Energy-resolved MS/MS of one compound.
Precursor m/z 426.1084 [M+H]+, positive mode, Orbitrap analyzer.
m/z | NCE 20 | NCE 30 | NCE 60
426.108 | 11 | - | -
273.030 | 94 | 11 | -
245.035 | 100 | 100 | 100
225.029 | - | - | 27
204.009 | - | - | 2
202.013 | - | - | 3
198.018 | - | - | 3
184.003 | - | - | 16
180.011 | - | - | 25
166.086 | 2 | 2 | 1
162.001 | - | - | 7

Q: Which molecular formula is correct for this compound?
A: C19H18F3N3O3S
Q: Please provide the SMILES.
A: COc1ccc(OC)cc1NC(=O)CN(C)c1nc2c(C(F)(F)F)cccc2s1
